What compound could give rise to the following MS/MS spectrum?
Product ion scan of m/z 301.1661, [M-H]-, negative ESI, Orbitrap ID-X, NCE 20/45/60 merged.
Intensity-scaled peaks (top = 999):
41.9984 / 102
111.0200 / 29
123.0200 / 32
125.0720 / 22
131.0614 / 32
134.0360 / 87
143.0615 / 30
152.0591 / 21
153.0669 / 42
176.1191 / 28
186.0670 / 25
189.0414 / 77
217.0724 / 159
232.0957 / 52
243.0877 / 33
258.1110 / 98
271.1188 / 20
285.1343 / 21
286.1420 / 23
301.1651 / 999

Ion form [M-H]-; neutral M computed as 301.1661 + 1.0073 = 302.1734.
Against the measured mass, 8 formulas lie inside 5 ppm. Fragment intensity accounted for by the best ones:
C11H23ClN8 -0.1 ppm, 67%
C16H30OS2 -1.4 ppm, 52%
C9H19FN10O +2.1 ppm, 53%
C16H22N4O2 -3.0 ppm, 100%
Only C16H22N4O2 explains m/z 41.9984, assigning it to CNO-; C11H23ClN8 does not.
Best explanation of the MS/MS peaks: C16H22N4O2 (-3.0 ppm, RDBE 8).
Product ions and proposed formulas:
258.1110 C13H14N4O2-, loss of C3H7
243.0877 C12H11N4O2-, loss of C4H10
232.0957 C11H12N4O2-, loss of C5H9
217.0724 C10H9N4O2-, loss of C6H12
189.0414 C8H5N4O2-, loss of C8H16
153.0669 C7H9N2O2-, loss of C9H12N2
134.0360 C6H4N3O-, loss of C10H17NO
131.0614 C8H7N2-, loss of C8H14N2O2
41.9984 CNO-, loss of C15H21N3O; cyanate
Assigned: Aurantiamine / C16H22N4O2 / CC(C)(C=C)c1[nH]cnc1C=C1NC(=O)C(C(C)C)NC1=O
Natural-product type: Alkaloids; Histidine alkaloids
Reported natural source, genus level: Penicillium
